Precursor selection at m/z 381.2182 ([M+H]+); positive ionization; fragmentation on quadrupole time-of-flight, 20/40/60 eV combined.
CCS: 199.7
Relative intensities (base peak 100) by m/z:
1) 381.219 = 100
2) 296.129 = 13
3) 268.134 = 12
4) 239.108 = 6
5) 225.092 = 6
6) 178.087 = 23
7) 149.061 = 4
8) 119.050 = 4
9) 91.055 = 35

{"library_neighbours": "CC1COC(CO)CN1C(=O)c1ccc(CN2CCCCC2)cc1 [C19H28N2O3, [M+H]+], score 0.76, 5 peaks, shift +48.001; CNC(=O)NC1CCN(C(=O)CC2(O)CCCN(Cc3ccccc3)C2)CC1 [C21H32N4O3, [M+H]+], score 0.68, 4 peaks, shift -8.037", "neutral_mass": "380.2100", "candidate_formulas": "C23H28N2O3 (+2.4 ppm), C15H29F5N2O3 (+2.9 ppm), C21H27F3N2O (+8.9 ppm); 52 CHNOPSFCl formulas within 10 ppm", "formula": "C23H28N2O3", "precursor_ion": "C23H29N2O3+", "fragments": "296.129 C18H18NO3+, 268.134 C17H18NO2+, 178.087 C10H12NO2+, 119.050 C8H7O+, 91.055 C7H7+", "rdbe": "11", "groups": "amide; tertiary amine; benzene ring; piperidine", "smiles": "CN(Cc1ccc2c(c1)OCCO2)C(=O)c1ccc(CN2CCCCC2)cc1"}
